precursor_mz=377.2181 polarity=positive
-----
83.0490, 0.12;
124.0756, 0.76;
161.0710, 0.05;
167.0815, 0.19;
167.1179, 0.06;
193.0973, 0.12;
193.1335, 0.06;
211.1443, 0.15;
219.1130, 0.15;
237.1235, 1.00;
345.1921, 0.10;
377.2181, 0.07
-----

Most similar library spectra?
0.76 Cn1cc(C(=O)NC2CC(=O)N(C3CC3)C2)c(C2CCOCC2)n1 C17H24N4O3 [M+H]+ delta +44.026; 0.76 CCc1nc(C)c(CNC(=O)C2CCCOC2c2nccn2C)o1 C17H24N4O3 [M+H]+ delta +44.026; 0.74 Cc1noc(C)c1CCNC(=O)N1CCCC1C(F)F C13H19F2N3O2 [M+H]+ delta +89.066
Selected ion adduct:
[M+H]+
If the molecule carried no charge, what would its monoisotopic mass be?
376.2111
Composition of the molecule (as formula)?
C19H28N4O4
What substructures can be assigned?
amide, methoxy, pyrazole
Structure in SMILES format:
COCCn1nc2c(c1C(=O)NCCc1nc(C)oc1C)CC(C)OC2C
Instrument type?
Orbitrap ID-X
CE:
NCE 30%
